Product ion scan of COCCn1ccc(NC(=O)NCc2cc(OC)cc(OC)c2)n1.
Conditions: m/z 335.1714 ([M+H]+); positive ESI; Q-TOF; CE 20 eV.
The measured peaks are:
[142.099, 6]  [151.076, 100]  [168.078, 4]  [292.166, 89]  [318.146, 5]  [335.172, 39]
